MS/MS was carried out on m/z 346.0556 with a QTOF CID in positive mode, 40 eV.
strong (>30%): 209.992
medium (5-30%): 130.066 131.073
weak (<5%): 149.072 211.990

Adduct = [M+H]+
Neutral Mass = 345.0477
Fragments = 209.992 C9H9BrN+; 131.073 C9H9N+; 130.066 C9H8N+
Formula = C16H16BrN3O
Rdbe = 10
Smiles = O=C(CN1CCc2ccc(Br)cc21)NCc1ccccn1
